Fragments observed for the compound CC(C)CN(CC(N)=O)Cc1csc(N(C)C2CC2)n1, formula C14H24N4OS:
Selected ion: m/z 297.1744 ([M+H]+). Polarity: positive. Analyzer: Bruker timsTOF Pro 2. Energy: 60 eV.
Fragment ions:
- Large [> 30 %]: 151.0330 [C7H7N2S+] / 133.0764 / 70.9952 / 70.0652 [C4H8N+] / 93.0574 [C6H7N+] / 68.0496 [C4H6N+]
- Medium [5–30 %]: 100.0218 [C4H6NS+] / 119.0609 / 126.0375 / 95.0610 [C5H7N2+] / 107.0731 [C7H9N+] / 125.0252 / 98.0059 [C4H4NS+] / 112.0218 [C5H6NS+] / 92.0495 [C6H6N+]
